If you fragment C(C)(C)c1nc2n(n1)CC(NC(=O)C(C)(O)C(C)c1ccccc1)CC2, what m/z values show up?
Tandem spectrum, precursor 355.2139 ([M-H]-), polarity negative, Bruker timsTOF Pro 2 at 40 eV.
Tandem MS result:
108.0456 (4) [C6H6NO-], 124.0877 (5) [C6H10N3-], 162.1029 (9) [C9H12N3-], 179.1305 (13) [C9H15N4-], 205.1091 (10) [C10H13N4O-], 221.1399 (6) [C11H17N4O-], 231.1258 (54) [C12H15N4O-], 249.1362 (100) [C12H17N4O2-]
